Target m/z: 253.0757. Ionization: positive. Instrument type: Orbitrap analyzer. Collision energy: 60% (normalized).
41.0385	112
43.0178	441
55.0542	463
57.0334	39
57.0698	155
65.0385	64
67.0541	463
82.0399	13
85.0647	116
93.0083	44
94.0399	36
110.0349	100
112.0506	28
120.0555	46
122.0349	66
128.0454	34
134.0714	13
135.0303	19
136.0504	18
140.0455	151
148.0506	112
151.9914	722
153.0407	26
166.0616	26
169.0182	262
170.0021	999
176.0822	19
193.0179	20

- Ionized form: [M+H]+
- Molecular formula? C10H12N4O2S
- Looking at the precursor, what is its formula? C10H13N4O2S+
- Diagnostic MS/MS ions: 57.0698 = butyl cation
- Structural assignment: [nH]1c(=O)c2[nH]cnc2n(CC2CCCO2)c1=S
